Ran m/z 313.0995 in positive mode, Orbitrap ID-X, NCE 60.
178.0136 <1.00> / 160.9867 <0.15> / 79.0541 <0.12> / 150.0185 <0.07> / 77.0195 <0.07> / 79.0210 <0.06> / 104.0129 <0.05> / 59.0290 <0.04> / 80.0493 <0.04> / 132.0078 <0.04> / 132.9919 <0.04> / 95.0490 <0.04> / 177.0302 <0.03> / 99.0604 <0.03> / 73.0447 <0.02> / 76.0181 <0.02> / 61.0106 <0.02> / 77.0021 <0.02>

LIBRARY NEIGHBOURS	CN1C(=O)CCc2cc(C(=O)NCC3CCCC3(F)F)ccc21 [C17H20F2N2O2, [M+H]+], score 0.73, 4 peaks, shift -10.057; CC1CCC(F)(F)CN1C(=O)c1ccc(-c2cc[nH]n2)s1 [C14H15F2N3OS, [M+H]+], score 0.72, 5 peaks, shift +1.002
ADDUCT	[M+H]+
FORMULA	C14H14F2N2O4
PRECURSOR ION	C14H15F2N2O4+
FRAGMENTS	178.0136 C8H4NO4+, 160.9867 C8HO4+, 79.0541 C6H7+
SMILES	C=CCC(C)(NC(=O)c1cc2occ(C(=O)O)c2[nH]1)C(F)F
